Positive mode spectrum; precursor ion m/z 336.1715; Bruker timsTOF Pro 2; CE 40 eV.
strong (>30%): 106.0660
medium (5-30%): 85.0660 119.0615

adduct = [M+H]+
formula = C20H21N3O2
smiles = O=C(Nc1ccc(Cn2cnc3ccccc32)cc1)C1CCOCC1
